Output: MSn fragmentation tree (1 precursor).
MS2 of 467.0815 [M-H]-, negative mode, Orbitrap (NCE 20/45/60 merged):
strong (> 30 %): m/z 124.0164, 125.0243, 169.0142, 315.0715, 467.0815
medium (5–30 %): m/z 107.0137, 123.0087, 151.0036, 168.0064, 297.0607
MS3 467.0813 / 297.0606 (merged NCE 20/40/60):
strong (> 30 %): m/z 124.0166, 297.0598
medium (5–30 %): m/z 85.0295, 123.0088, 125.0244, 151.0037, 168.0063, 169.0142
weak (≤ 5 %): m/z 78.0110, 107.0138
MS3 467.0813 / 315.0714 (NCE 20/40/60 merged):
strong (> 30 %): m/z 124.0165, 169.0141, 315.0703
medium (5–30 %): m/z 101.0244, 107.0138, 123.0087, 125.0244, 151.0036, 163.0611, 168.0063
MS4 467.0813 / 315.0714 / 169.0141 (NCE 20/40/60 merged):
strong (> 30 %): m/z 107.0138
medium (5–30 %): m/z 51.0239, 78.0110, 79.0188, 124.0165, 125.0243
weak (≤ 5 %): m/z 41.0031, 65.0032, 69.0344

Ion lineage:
C20H19O13-, minus C7H6O5 gives C13H13O8-
C20H19O13-, minus C7H4O4 gives C13H15O9-, minus C6H10O4 gives C7H5O5-
Q: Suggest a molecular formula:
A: C20H20O13
Q: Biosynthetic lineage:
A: Shikimates and Phenylpropanoids; Phenolic acids (C6-C1)
Q: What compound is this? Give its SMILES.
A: O=C(OCC1OCC(OC(=O)c2cc(O)c(O)c(O)c2)C(O)C1O)c1cc(O)c(O)c(O)c1
Q: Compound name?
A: Ginnalin a
Q: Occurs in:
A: Acer rubrum, Acer tataricum, Acer pycnanthum
